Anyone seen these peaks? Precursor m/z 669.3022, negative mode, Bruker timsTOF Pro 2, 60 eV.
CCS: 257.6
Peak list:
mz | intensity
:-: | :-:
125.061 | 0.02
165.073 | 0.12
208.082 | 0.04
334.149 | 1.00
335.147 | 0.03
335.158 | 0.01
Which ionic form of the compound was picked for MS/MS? [2M-H]-. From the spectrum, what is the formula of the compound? C18H25NO3S. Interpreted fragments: 334.149 C18H24NO3S-; 165.073 C10H13S-. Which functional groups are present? carboxylic acid, amide, thiophene. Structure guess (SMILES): O=C(NC1CCC(C(=O)O)CC1)c1csc(C2CCCCC2)c1.
